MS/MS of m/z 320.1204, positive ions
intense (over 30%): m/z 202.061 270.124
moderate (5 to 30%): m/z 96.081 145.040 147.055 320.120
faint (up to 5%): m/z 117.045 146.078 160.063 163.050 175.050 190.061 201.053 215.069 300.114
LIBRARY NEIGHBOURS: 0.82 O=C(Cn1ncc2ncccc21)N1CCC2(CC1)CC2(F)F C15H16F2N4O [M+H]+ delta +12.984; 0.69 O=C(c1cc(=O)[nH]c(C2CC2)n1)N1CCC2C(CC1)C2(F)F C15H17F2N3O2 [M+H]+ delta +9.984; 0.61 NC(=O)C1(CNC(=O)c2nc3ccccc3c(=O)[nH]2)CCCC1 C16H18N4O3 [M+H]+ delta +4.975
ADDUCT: [M+H]+
FORMULA: C16H15F2N3O2
GROUPS: amide, pyridine, piperidine
SMILES: O=C(c1cc2ccncc2c(=O)[nH]1)N1CCC2(CC1)CC2(F)F
INSTRUMENT: Orbitrap ID-X
COLLISION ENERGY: 45% (normalized)
